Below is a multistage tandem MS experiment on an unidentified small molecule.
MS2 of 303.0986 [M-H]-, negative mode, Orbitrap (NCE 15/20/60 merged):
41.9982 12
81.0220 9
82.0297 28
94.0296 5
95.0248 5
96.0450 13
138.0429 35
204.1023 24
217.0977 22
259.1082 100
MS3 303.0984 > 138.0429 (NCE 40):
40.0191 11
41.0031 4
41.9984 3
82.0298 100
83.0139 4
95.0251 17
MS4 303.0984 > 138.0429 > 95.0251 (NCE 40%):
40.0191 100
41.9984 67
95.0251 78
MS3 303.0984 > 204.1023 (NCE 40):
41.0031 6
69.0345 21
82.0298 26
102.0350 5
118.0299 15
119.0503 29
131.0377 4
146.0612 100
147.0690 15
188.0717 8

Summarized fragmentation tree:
C15H15N2O5- -(C9H9O3)-> C6H6N2O2- -(C2H3O)-> C4H3N2O-
Which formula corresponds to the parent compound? C15H16N2O5. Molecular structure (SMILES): COc1ccc(C(NC(=O)Cc2cc(C)on2)C(=O)O)cc1.
